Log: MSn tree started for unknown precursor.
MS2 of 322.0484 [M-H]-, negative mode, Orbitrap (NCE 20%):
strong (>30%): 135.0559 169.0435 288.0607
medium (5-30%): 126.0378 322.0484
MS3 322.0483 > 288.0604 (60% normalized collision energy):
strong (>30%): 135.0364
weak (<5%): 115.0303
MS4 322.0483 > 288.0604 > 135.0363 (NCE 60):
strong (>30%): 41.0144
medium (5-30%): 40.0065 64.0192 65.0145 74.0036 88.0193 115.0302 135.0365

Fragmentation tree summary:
C14H13FN3OS2- -(H2S)-> C14H11FN3OS-
{"formula": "C14H14FN3OS2", "smiles": "c1cc(F)ccc1NC(=S)Nc1sc(C)c(C)c1C(N)=O"}
